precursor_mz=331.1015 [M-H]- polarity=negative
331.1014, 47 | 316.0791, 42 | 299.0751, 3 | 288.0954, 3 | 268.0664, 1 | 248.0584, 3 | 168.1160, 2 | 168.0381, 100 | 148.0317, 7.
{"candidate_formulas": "C16H14F2N4O2 (+0.9 ppm), C9H25N4O3PS2 (-5.4 ppm), C16H23ClFO2P (-6.2 ppm); 76 CHNOPSFCl formulas within 10 ppm", "formula": "C16H14F2N4O2", "fragments": "316.0791 C15H10F2N4O2-; 299.0751 C15H9F2N4O-; 168.0381 C7H4F2N3-; 148.0317 C7H3FN3-", "groups": "amide; methoxy; benzene ring; pyridine", "smiles": "COc1ccccc1CNC(=O)c1ccc2nnc(C(F)F)n2c1", "instrument": "Bruker timsTOF Pro 2", "collision_energy": "20 eV", "ccs": "178.1"}
